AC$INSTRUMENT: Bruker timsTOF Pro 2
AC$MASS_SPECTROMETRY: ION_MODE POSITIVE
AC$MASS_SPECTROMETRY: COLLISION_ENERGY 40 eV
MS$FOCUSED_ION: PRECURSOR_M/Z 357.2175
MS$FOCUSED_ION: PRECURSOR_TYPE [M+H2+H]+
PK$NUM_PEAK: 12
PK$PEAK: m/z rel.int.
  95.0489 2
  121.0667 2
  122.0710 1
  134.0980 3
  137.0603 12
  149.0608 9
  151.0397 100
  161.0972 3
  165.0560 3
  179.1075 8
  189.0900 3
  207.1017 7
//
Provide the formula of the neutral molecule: C21H26N2O3. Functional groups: amide; methoxy; benzene ring; pyridine. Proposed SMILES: COc1ccc(C(=O)NCC2(c3ccccn3)CC2)c(OCC(C)C)c1.
